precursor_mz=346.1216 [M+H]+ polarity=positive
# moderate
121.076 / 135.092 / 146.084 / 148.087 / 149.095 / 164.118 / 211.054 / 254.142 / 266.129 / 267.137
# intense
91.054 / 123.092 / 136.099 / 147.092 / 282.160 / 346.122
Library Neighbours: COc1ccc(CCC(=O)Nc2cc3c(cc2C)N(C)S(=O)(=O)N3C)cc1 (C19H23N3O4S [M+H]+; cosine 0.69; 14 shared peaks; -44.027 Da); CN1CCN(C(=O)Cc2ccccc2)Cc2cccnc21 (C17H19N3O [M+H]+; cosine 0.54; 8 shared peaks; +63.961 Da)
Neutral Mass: 345.1147
Formula: C17H19N3O3S
Fragments: 282.160 C17H20N3O+, 147.092 C9H11N2+, 91.054 C7H7+
Diagnostic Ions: 91.054 = benzyl/tropylium
Smiles: Cc1cc2c(cc1NC(=O)Cc1ccccc1)N(C)S(=O)(=O)N2C
Instrument: Orbitrap ID-X
Collision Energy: merged NCE 20/30/60
